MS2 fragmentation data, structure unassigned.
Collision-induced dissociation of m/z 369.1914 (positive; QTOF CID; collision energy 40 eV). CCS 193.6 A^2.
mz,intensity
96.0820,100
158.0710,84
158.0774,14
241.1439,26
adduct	[M+Na]+
formula	C18H26N4O3
smiles	NC(=O)c1cccc(C(=O)NCC2CCN(C3CCOCC3)CC2)n1
